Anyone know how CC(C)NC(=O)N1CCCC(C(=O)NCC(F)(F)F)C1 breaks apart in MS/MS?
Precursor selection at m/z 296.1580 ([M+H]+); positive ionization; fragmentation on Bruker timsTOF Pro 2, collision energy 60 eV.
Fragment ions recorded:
mz,intensity,formula
106.0102,100,C3H2F2NO+
84.0809,93,C5H10N+
126.0166,27,C3H3F3NO+
182.0793,6,C7H11F3NO+
82.0648,6,C5H8N+
67.0544,5,C5H7+
112.0762,4,C6H10NO+
140.0694,4,C7H10NO2+
CCS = 162.7
